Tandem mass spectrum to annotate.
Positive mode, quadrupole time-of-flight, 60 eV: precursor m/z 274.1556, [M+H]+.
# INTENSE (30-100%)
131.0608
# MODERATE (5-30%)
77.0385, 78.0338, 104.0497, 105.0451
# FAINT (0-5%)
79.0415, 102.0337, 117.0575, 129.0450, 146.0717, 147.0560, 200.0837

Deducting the [M+H]+ adduct from the precursor gives 274.1556 - 1.0073 = 273.1483 Da.
Formula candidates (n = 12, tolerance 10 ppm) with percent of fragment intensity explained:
C8H19N9S -0.3 ppm, 30%
C12H20FN3O3 -2.0 ppm, 12%
C15H19N3O2 +2.2 ppm, 99%
C10H20ClN7 +5.3 ppm, 14%
C8H16FN9O +7.8 ppm, 31%
C15H19N3O2 (+2.2 ppm, RDBE 8) gives the best fit to the product ions.
Peak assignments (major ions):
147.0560 C8H7N2O+, loss of C7H13NO
146.0717 C8H8N3+, loss of C7H12O2
131.0608 C8H7N2+, loss of C7H13NO2
105.0451 C6H5N2+, loss of C9H15NO2
104.0497 C7H6N+, loss of C8H14N2O2
79.0415 C5H5N+, loss of C10H15N2O2
78.0338 C5H4N+, loss of C10H16N2O2
Conclusion: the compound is C1CCC1(c1ccncc1)c1noc(C(CC)OC)n1, formula C15H19N3O2.
